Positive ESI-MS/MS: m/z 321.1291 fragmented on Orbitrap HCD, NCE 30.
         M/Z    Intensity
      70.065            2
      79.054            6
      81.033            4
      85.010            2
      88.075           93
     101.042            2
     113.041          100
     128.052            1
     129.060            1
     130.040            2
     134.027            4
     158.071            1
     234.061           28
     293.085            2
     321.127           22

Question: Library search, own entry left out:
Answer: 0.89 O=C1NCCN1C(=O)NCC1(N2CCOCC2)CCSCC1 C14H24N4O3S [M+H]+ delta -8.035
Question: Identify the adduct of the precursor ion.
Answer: [M+H]+
Question: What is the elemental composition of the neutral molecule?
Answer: C13H24N2O3S2
Question: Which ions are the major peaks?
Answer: 234.061 C9H16NO2S2+, 134.027 C4H8NO2S+, 113.041 C6H9S+, 88.075 C4H10NO+, 81.033 C5H5O+
Question: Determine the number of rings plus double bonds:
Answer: 3
Question: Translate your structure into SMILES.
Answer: O=S(=O)(NCC1(N2CCOCC2)CCSCC1)C1CC1
